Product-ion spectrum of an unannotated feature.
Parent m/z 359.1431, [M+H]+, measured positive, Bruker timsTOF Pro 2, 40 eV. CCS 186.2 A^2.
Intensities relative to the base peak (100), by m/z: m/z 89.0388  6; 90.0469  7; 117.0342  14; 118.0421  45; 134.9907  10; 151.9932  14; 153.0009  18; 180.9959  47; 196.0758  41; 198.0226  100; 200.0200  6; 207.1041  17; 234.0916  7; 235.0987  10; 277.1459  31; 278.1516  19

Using [M+H]+, the arithmetic 359.1431 - 1.0073 gives 358.1358 Da for M.
There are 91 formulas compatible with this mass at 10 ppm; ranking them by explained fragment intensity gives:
C19H22N2O3S +2.0 ppm, 94%
C19H20ClFN4 -0.6 ppm, 88%
C16H23FN2O4S -1.2 ppm, 88%
C11H24ClFN6O2S +1.2 ppm, 82%
Under C19H22N2O3S, m/z 153.0009 reads as C7H5O2S+; under C19H20ClFN4 it has no valid formula.
Consensus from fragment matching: C19H22N2O3S (+2.0 ppm error, RDBE 10).
Main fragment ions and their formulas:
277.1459 C19H19NO+, loss of H4NO2S
198.0226 C8H8NO3S+, loss of C11H15N
180.9959 C8H5O3S+, loss of C11H18N2
153.0009 C7H5O2S+, loss of C12H18N2O
151.9932 C7H4O2S+, loss of C12H19N2O
118.0421 C8H6O+, loss of C11H17N2O2S
117.0342 C8H5O+, loss of C11H18N2O2S
Substructures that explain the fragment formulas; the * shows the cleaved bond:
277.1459 *c1ccc(C)cc1C(=O)N1CC(C(C)C)c2ccccc21
198.0226 *C(=O)c1cc(C)ccc1S(N)(=O)=O
180.9959 *C(=O)c1cc(C)ccc1S(*)(=O)=O
153.0009 *c1cc(C)ccc1S(*)(=O)=O
The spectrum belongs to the C19H22N2O3S compound O=C(c1cc(C)ccc1S(N)(=O)=O)N1CC(C(C)C)c2ccccc21.
